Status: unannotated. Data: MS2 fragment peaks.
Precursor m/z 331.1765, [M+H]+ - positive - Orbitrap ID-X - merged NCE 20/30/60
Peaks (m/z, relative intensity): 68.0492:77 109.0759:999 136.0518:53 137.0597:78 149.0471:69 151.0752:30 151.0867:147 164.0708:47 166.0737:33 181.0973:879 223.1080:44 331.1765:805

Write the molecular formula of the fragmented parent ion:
C17H23N4O3+
What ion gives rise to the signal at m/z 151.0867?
C8H11N2O+
Assign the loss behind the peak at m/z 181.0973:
C8H10N2O
Based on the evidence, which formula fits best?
C17H22N4O3
Equivalents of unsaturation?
9
Any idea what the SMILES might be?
c1(C)n[nH]c(C)c1CCC(=O)NN=Cc1cccc(OC)c1OC
